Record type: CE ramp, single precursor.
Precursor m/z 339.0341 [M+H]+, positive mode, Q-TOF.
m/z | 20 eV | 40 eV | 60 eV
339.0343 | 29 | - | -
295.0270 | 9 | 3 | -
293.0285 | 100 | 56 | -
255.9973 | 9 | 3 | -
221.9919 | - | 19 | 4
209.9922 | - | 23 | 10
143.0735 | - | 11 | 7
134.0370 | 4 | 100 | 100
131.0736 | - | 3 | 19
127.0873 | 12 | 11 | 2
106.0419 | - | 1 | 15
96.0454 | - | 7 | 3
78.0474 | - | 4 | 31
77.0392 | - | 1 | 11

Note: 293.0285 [C13H14BrN2O+] is the top peak at low CE, replaced by 134.0370 [C8H6O2+] once the energy is high.
Q: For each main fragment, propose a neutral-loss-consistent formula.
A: 293.0285 C13H14BrN2O+, 221.9919 C10H9BrN+, 209.9922 C9H9BrN+, 134.0370 C8H6O2+, 131.0736 C9H9N+, 127.0873 C6H11N2O+, 106.0419 C7H6O+, 78.0474 C6H6+
Q: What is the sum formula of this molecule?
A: C14H15BrN2O3
Q: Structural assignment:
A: Cc1conc1CN(C)C(C(=O)O)c1cccc(Br)c1
Q: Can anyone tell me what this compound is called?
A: 2-(3-bromophenyl)-2-{methyl[(4-methyl-1,2-oxazol-3-yl)methyl]amino}acetic acid
